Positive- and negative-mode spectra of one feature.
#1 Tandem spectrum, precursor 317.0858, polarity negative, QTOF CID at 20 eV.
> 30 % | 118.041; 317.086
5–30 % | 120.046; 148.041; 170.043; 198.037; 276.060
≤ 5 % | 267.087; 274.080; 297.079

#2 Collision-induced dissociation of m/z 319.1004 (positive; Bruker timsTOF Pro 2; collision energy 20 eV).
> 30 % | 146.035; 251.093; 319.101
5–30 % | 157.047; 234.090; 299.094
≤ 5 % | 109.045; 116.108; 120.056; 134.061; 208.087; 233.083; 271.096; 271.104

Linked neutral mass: 318.0931 from 317.0858 as [M-H]-; 318.0931 from 319.1004 as [M+H]+
What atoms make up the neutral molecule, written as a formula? C15H12F2N4O2
Fragmentation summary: from the [M+H]+ precursor, 299.094 C15H12FN4O2+; 251.093 C14H11N4O+; 157.047 C8H7F2O+
Propose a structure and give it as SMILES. O=C(NCc1cccc(OC(F)F)c1)c1cnn2ncccc12
